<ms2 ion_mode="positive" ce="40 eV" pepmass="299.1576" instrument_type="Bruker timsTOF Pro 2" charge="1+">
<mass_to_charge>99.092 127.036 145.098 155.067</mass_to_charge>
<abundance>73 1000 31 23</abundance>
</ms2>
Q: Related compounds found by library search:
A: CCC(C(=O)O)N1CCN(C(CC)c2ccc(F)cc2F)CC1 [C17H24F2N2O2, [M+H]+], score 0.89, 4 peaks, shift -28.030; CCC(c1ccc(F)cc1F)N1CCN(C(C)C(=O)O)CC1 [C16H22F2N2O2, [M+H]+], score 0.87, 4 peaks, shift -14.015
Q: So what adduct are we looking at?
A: [M+H]+
Q: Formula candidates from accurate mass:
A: C17H24ClFO (+1.2 ppm), C15H20F2N2O2 (+3.5 ppm), C9H22N4O7 (+4.9 ppm); 26 CHNOPSFCl formulas within 10 ppm
Q: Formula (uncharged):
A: C15H20F2N2O2
Q: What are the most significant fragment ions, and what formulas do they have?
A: 145.098 C6H13N2O2+, 127.036 C7H5F2+, 99.092 C5H11N2+
Q: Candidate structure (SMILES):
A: CCC(c1ccc(F)cc1F)N1CCN(CC(=O)O)CC1
